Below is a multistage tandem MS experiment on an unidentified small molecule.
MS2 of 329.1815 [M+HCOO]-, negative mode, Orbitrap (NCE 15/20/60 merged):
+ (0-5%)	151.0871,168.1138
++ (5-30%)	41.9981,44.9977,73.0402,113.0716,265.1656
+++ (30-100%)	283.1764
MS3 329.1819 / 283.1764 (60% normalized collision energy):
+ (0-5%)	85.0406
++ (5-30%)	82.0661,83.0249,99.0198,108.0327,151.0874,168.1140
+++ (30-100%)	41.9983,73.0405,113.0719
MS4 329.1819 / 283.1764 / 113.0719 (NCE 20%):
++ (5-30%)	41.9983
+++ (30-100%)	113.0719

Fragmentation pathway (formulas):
C14H25N4O5-, minus CH2O2 gives C13H23N4O3-, minus C8H14N2O2 gives C5H9N2O-
{"formula": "C13H24N4O3", "smiles": "CC(C)CC(NC(=O)C1CCCN1)C(=O)NCC(N)=O", "name": "Melanostatin", "reported_from": "Streptomyces clavifer"}
